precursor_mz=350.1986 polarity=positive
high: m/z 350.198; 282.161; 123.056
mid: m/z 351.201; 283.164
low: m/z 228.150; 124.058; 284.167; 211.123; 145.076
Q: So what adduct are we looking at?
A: [M+H]+
Q: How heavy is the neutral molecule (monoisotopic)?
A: 349.1903
Q: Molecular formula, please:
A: C20H23N5O
Q: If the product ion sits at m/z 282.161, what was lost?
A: C3H4N2
Q: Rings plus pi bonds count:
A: 12
Q: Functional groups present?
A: amide, benzene ring, piperidine, imidazole, pyrazole
Q: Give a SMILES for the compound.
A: O=C(CCn1cccn1)N1CCCCC1c1nc(-c2ccccc2)c[nH]1
Q: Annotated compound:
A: 1-[2-(4-phenyl-1H-imidazol-2-yl)piperidin-1-yl]-3-(1H-pyrazol-1-yl)propan-1-one
Q: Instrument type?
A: Bruker timsTOF Pro 2
Q: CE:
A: 20 eV
Q: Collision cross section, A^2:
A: 183.0
